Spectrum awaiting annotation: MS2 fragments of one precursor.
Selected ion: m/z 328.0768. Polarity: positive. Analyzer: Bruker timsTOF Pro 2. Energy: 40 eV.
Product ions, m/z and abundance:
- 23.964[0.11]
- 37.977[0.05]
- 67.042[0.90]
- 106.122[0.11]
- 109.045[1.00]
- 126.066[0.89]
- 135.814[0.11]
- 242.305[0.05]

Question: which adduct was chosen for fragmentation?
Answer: [M+H]+
Question: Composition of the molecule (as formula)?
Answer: C13H14FN3O4S
Question: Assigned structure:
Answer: COC(=O)Cn1cc(NS(=O)(=O)c2cc(C)cc(F)c2)cn1
